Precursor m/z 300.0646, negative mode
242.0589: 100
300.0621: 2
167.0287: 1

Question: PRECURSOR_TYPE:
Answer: [M-H]-
Question: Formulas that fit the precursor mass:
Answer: C13H16ClNO5 (+0.6 ppm), C9H17FNO7P (-2.6 ppm), C8H17Cl2N5O3 (+3.4 ppm); 49 CHNOPSFCl formulas within 10 ppm
Question: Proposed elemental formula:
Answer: C13H16ClNO5
Question: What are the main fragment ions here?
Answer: 242.0589 C11H13ClNO3-
Question: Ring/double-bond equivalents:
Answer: 6
Question: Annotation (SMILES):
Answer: COC(C)(C)C(=O)Nc1ccc(OCC(=O)O)c(Cl)c1
Question: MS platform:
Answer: Bruker timsTOF Pro 2
Question: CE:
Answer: 20 eV
Question: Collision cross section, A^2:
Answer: 191.4
